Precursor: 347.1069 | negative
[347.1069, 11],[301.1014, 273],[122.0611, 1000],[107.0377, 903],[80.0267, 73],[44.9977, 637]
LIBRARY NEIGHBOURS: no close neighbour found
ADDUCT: [M+HCOO]-
NEUTRAL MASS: 302.1089
FORMULA: C16H18N2O2S
NEUTRAL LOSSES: CH2O2 (formic acid from the adduct) to 301.1014
SMILES: C1CC1(CNC(=O)Nc1cccc(OC)c1)c1cccs1
INSTRUMENT: Orbitrap ID-X, MSn scans merged into one pseudo-MS2
COLLISION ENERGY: stepped or merged NCE 15/20/40/60
